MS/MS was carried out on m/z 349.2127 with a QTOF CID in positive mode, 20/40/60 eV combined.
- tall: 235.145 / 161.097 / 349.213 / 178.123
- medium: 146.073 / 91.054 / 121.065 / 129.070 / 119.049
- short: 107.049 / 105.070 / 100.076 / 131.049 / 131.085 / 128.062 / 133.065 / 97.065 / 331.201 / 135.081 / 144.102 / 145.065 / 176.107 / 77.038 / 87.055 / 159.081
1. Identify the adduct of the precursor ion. [M+H]+
2. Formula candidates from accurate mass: C12H28N8O2S (-0.5 ppm), C19H28N2O4 (+1.5 ppm), C16H29FN2O5 (-1.8 ppm), C17H33O5P (-3.3 ppm), C18H31F2O2P (+7.0 ppm); 30 CHNOPSFCl formulas within 10 ppm
3. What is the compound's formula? C19H28N2O4
4. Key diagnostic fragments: 91.054 = benzyl/tropylium
5. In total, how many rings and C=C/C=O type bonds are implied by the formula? 7
6. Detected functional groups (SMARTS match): amide; alcohol; methoxy; secondary amine; benzene ring; pyrrolidine
7. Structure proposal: C1CC(CO)(NCC(=O)N2CCCC2c2cccc(OC)c2)CCO1
